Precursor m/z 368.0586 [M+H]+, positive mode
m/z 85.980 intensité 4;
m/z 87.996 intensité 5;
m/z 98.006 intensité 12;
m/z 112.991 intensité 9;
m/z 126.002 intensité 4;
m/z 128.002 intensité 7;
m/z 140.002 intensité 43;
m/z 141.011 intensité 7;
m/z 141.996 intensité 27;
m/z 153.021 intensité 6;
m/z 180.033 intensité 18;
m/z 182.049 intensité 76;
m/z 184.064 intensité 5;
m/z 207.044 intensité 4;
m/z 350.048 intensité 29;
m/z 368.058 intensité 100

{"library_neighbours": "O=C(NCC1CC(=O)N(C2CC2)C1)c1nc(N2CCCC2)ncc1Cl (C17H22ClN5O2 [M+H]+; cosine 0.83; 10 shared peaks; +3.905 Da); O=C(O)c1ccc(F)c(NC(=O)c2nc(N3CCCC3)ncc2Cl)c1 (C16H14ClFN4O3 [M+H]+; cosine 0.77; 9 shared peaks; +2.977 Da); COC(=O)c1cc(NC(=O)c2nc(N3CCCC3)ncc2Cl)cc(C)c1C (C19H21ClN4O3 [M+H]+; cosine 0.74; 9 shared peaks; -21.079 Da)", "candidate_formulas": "C14H14ClN5O3S (+2.0 ppm), C20H6FN5O2 (+2.1 ppm), C9H19FNO9PS (+3.0 ppm), C16H12ClF2N3O3 (-6.0 ppm); 142 CHNOPSFCl formulas within 10 ppm", "formula": "C14H14ClN5O3S", "groups": "carboxylic acid; amide; pyrrolidine; thiazole; pyrimidine; aryl chloride", "smiles": "O=C(O)c1csc(CNC(=O)c2nc(N3CCCC3)ncc2Cl)n1", "instrument": "Bruker timsTOF Pro 2", "collision_energy": "20/40/60 eV combined", "ccs": "180.6"}
